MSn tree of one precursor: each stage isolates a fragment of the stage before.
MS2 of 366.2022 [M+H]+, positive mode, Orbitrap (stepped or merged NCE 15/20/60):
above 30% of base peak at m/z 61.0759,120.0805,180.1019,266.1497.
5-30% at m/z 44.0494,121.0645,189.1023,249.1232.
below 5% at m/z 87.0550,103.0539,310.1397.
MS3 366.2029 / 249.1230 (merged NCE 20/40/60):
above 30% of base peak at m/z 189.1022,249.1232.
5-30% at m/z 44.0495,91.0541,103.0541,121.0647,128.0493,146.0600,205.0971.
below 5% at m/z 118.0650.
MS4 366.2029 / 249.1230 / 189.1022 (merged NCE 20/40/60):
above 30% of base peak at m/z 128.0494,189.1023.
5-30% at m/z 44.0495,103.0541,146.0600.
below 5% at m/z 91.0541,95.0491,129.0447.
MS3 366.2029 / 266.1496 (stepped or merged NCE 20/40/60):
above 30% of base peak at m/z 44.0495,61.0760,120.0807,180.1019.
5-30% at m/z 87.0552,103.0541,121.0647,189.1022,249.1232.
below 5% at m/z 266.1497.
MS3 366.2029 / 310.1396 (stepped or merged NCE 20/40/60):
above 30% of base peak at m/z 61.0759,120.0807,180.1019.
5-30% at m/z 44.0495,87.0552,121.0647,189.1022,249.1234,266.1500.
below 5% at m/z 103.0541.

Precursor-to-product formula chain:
C18H28N3O5+, minus C5H11NO2 gives C13H17N2O3+, minus C2H4O2 gives C11H13N2O+
C18H28N3O5+, minus C5H8O2 gives C13H20N3O3+
C18H28N3O5+, minus C4H8 gives C14H20N3O5+
1. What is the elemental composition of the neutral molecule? C18H27N3O5
2. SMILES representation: CC(C)(C)OC(=O)NCCNC(=O)NC(Cc1ccccc1)C(=O)OC
3. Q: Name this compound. methyl N-({2-[(tert-butoxycarbonyl)amino]ethyl}carbamoyl)-L-phenylalaninate
